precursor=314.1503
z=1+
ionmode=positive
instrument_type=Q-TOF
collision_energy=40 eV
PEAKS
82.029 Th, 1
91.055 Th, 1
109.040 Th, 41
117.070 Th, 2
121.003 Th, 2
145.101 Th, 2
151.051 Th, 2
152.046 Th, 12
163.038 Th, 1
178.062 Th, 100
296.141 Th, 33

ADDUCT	[M+H]+
NEUTRAL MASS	313.1426
PRECURSOR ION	C17H20N3O3+
FRAGMENTS	296.141 C17H18N3O2+, 178.062 C8H8N3O2+, 152.046 C6H6N3O2+, 109.040 C5H5N2O+
NEUTRAL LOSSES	H2O (water) to 296.141
FORMULA	C17H19N3O3
RDBE	10
GROUPS	carboxylic acid, amide, benzene ring, pyrazole
SMILES	Cn1nc(C(=O)O)cc1C(=O)NC1CC(C)(c2ccccc2)C1
